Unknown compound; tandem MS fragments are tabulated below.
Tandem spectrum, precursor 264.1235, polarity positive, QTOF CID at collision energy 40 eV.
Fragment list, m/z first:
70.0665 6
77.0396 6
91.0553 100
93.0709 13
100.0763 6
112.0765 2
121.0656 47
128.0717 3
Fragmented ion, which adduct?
[M+H]+
What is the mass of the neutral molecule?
263.1158
Which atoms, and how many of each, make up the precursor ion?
C14H18NO4+
Assign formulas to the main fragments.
121.0656 C8H9O+; 93.0709 C7H9+; 91.0553 C7H7+
Suggest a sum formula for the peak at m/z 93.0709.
C7H9+
Determine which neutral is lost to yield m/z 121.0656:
C6H9NO3
Signature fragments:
77.0396 = phenyl; 70.0665 = pyrrolinium (proline/pyrrolidine immonium)
Formula:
C14H17NO4
Degree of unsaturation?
7
Annotated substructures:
carboxylic acid, amide, benzene ring, pyrrolidine
Proposed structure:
Cc1cccc(OCC(=O)N2CCCC2C(=O)O)c1
